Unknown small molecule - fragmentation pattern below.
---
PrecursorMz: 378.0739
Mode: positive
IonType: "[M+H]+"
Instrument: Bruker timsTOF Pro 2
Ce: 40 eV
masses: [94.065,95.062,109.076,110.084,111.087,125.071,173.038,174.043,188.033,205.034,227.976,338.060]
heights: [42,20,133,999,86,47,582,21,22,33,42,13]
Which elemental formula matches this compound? C14H14F3N3O4S
Any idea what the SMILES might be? Cc1nn(C)c(C)c1S(=O)(=O)Nc1ccc(C(=O)O)c(C(F)(F)F)c1
